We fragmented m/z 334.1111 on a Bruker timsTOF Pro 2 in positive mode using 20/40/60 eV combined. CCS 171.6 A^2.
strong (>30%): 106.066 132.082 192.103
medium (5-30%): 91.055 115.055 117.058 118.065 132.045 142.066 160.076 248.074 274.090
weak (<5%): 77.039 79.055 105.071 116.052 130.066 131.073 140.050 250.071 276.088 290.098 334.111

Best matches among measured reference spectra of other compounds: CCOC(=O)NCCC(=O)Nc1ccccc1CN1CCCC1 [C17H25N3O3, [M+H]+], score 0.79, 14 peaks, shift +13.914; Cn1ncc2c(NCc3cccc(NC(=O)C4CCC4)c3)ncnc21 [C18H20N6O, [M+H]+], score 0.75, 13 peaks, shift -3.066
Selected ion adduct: [M+H]+
Monoisotopic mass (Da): 333.1035
Possible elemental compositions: C17H19NO4S (+1.0 ppm), C13H18F2N3O3P (-4.7 ppm), C16H22Cl2FNO (-7.3 ppm); 66 CHNOPSFCl formulas within 10 ppm
Chemical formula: C17H19NO4S
Anyone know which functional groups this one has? amide, sulfone, methoxy, benzene ring
Inferred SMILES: COC(C)C(=O)Nc1ccccc1CS(=O)(=O)c1ccccc1
Molecule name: N-{2-[(benzenesulfonyl)methyl]phenyl}-2-methoxypropanamide
